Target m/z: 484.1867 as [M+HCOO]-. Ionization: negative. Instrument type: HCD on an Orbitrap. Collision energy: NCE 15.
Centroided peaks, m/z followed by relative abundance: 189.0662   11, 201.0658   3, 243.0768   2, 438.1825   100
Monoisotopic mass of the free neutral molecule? 439.1896
Possible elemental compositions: C20H22FN9O2 (+1.0 ppm), C21H36Cl2FNOS (+1.4 ppm), C27H25N3O3 (-2.5 ppm), C21H39Cl2NS2 (-3.6 ppm), C17H34N3O6PS (-4.8 ppm); 76 CHNOPSFCl formulas within 5 ppm
What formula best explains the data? C27H25N3O3
Calculated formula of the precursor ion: C28H26N3O5-
Structure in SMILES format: Cc1cccc(N2C(=O)NC(CCC(=O)N3Cc4ccccc4-c4ccccc4C3)C2=O)c1
